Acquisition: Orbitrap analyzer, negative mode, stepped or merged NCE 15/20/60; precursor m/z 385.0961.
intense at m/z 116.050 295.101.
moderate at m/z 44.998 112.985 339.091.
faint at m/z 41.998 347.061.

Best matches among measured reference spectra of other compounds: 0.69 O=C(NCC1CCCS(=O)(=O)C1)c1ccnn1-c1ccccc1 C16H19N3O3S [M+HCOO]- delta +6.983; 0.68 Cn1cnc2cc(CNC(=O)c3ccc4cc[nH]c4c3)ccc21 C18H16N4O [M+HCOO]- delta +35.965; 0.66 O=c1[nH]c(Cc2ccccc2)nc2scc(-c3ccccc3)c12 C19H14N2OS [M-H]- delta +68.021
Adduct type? [M+HCOO]-
Calc. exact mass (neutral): 340.0979
Possible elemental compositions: C19H17ClN2O2 (+0.1 ppm), C16H20O6S (-0.5 ppm), C9H17F5N4O2S (-3.9 ppm); 43 CHNOPSFCl formulas within 5 ppm
Elemental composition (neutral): C19H17ClN2O2
Which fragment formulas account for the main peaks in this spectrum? 339.091 C19H16ClN2O2-, 295.101 C18H16ClN2-, 41.998 CNO-
Which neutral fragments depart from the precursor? CH2O2 (formic acid from the adduct) to 339.091
Deduced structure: c1ccc2[nH]cc(C3(O)C(=O)N(CCC)c4ccc(Cl)cc43)c2c1
